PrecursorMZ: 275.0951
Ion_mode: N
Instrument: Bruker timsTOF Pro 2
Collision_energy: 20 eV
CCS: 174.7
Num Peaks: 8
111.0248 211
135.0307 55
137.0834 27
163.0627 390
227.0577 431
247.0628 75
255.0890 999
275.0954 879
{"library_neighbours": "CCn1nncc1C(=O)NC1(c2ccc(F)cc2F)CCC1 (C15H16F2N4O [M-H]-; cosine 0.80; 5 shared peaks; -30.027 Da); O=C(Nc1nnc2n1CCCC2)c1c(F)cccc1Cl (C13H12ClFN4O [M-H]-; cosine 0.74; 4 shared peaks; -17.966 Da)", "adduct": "[M-H]-", "neutral_mass": "276.1023", "candidate_formulas": "C13H13FN4O2 (+0.4 ppm), C12H17FO6 (+5.3 ppm), C11H18FN2O3P (-5.5 ppm); 28 CHNOPSFCl formulas within 10 ppm", "formula": "C13H13FN4O2", "fragments": "255.0890 C13H11N4O2-, 247.0628 C11H8FN4O2-, 227.0577 C11H7N4O2-, 163.0627 C7H7N4O-, 135.0307 C5H3N4O-, 111.0248 C6H4FO-", "neutral_losses": "FH (hydrogen fluoride) to 255.0890, C2H4 (ethylene) to 247.0628", "groups": "amide, phenol, benzene ring, aryl fluoride", "smiles": "O=C(Nc1n[nH]c(C2CCC2)n1)c1ccc(O)cc1F"}
